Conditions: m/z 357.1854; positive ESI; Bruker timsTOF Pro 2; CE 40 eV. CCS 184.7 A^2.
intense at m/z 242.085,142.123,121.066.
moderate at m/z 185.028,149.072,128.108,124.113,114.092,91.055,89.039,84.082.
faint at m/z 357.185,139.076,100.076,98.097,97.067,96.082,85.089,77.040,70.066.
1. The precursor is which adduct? [M+H]+
2. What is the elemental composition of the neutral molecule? C17H28N2O4S
3. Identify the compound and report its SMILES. COCc1cccc(S(=O)(=O)N(C)CCN2CC(C)OC(C)C2)c1
4. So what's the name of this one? N-{2-[(2R,6S)-2,6-dimethylmorpholin-4-yl]ethyl}-3-(methoxymethyl)-N-methylbenzene-1-sulfonamide
